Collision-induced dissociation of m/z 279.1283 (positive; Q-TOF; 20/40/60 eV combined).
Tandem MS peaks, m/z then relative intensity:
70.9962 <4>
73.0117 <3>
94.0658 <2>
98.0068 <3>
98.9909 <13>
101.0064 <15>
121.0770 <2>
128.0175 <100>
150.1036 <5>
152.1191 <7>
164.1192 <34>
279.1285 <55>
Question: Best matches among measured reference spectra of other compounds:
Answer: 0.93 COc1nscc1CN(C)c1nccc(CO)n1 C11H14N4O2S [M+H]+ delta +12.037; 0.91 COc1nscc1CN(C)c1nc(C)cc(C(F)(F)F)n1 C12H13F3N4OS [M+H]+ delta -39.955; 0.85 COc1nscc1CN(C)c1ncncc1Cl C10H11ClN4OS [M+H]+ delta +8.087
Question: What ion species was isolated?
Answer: [M+H]+
Question: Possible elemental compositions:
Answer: C13H24ClO2P (+2.8 ppm), C13H18N4OS (+3.2 ppm), C9H18N4O6 (-5.8 ppm); 22 CHNOPSFCl formulas within 10 ppm
Question: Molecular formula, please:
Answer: C13H18N4OS
Question: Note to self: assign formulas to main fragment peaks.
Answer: 164.1192 C9H14N3+; 152.1191 C8H14N3+; 150.1036 C8H12N3+; 128.0175 C5H6NOS+; 98.9909 C4H3OS+
Question: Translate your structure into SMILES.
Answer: CCc1cc(C)nc(N(C)Cc2csnc2OC)n1
